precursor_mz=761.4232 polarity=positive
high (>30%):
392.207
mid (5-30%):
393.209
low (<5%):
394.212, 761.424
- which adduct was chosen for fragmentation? [2M+Na]+
- Neutral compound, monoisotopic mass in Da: 369.2165
- Formula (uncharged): C20H27N5O2
- Determine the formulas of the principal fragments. 392.207 C20H27N5NaO2+
- MS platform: Bruker timsTOF Pro 2
- Energy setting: stepped 20/40/60 eV
- CCS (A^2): 288.8
